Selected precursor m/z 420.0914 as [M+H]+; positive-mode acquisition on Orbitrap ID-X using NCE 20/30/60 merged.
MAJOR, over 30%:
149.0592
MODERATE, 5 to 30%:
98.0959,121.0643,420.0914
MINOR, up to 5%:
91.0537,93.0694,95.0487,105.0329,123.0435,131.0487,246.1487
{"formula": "C19H22BrN3O3", "smiles": "Brc1cnc(OCC2CCCN(Cc3ccc4c(c3)OCCO4)C2)nc1"}
